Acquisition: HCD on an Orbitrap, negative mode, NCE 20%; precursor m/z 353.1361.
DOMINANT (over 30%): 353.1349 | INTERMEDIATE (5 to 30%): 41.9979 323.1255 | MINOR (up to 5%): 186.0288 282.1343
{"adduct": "[M-H]-", "formula": "C17H18N6O3", "fragments": "323.1255 C16H15N6O2-", "smiles": "CC1CCCN(c2nc3nonc3nc2Nc2ccc3c(c2)OCO3)C1"}
